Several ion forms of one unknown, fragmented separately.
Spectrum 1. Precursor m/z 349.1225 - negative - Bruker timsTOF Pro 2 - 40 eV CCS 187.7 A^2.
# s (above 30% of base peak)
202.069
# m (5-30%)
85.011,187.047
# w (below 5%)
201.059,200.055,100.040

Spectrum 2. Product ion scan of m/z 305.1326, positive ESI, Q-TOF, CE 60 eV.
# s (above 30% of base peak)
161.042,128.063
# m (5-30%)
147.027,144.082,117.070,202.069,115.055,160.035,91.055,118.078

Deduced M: 304.1243 from 349.1225 as [M+HCOO]-; 304.1253 from 305.1326 as [M+H]+.
FORMULA	C16H20N2O2S
FRAGMENTS	from the [M+HCOO]- precursor, 202.069 C12H12NS-, 200.055 C12H10NS-, 187.047 C11H9NS-
SMILES	Cc1ccc(-c2nc(C)sc2CC(=O)NC(C)CO)cc1
